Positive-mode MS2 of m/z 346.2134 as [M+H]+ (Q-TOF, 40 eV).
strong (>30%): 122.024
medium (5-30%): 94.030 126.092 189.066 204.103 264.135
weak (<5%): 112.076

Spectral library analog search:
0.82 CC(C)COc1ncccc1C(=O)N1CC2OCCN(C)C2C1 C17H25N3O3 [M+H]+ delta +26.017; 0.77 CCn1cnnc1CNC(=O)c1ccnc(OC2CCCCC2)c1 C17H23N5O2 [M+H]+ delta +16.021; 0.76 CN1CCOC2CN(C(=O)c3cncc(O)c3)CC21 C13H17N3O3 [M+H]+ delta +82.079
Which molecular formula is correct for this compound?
C19H27N3O3
Assign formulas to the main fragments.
264.135 C13H18N3O3+, 204.103 C12H14NO2+, 189.066 C10H9N2O2+, 126.092 C7H12NO+, 122.024 C6H4NO2+, 94.030 C5H4NO+
Any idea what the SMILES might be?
CN1CCOC2CN(C(=O)c3ccnc(OC4CCCCC4)c3)CC21
